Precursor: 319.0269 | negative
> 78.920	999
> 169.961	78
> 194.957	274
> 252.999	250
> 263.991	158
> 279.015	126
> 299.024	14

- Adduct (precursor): [M-H]-
- Based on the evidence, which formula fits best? C12H15BrF2N2O
- Fingerprint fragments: 78.920 = bromide
- SMILES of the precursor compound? Cc1c(Br)cncc1C(=O)NC(C)(C)C(C)(F)F
- Instrument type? Bruker timsTOF Pro 2
- CE: 40 eV
- Collision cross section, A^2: 159.5
